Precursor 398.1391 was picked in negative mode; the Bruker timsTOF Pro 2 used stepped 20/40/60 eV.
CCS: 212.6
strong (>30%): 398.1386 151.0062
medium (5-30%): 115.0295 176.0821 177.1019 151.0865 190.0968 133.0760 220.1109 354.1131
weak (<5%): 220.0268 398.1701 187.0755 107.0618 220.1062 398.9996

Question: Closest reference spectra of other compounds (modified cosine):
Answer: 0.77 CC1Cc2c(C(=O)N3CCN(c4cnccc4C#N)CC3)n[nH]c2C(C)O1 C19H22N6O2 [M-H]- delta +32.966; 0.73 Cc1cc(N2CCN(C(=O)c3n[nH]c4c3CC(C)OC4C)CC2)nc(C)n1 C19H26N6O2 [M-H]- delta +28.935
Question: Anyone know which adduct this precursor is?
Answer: [M-H]-
Question: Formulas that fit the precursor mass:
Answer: C20H22ClN5O2 (+0.4 ppm), C11H23F5N5O3P (+1.3 ppm), C17H22F5NO4 (-1.3 ppm), C15H24F3N3O4S (+6.0 ppm), C15H22FN7O3S (-6.3 ppm); 117 CHNOPSFCl formulas within 10 ppm
Question: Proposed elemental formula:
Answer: C20H22ClN5O2
Question: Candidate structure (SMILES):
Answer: CC1Cc2c(C(=O)N3CCN(c4ccc(C#N)cc4Cl)CC3)n[nH]c2C(C)O1
